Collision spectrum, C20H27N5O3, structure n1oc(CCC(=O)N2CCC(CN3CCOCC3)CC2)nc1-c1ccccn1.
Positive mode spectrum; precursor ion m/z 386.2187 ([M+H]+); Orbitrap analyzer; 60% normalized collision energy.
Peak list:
+++ (>30%): 98.0961 [C6H12N+],120.0553 [C6H6N3+]
++ (5-30%): 96.0441 [C5H6NO+],100.0754 [C5H10NO+],121.0393,168.1382 [C10H18NO+],174.0661 [C9H8N3O+]
+ (<5%): 55.0177 [C3H3O+],70.0648 [C4H8N+],79.0539 [C6H7+],81.0696 [C6H9+],96.0804 [C6H10N+],152.1068 [C9H14NO+],156.0553 [C9H6N3+]
